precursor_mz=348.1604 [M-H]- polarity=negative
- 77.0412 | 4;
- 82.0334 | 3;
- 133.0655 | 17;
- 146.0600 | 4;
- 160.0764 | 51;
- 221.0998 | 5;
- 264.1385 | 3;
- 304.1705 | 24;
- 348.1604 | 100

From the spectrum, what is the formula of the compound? C22H23NO3. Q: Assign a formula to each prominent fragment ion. 304.1705 C21H22NO-; 160.0764 C10H10NO-; 146.0600 C9H8NO-. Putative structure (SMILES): Cc1ccccc1C1CC(N(C(=O)c2ccc(C(=O)O)cc2)C2CC2)C1. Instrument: Bruker timsTOF Pro 2. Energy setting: stepped 20/40/60 eV. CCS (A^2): 210.7.
